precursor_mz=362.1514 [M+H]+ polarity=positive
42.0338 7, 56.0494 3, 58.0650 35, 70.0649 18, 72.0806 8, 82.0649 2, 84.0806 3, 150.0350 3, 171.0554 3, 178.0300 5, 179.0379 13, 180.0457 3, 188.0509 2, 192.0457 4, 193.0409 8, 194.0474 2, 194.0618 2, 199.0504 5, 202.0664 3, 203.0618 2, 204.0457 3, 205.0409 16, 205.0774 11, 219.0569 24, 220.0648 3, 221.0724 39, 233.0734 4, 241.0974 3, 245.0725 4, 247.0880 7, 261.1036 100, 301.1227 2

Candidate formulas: C18H20FN3O4 (+0.9 ppm), C15H21F2N3O5 (-2.2 ppm), C13H20F5N3O3 (+4.5 ppm), C16H25F2N3S2 (-4.6 ppm); 38 CHNOPSFCl formulas within 5 ppm
Suggest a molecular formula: C18H20FN3O4
Exercise: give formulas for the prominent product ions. 261.1036 C14H14FN2O2+, 221.0724 C11H10FN2O2+, 219.0569 C11H8FN2O2+, 70.0649 C4H8N+, 58.0650 C3H8N+
Anyone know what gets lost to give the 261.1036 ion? C4H7NO2
Substructures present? carboxylic acid, tertiary amine, aniline nitrogen, benzene ring, pyridine, piperazine, aryl fluoride
Which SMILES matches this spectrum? CC1COc2c(N3CCN(C)CC3)c(F)cc3c(=O)c(C(=O)O)cn1c23
Compound: Levofloxacin
Where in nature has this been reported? Streptomyces hygroscopicus
Instrument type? Orbitrap ID-X
Collision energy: 60% (normalized)
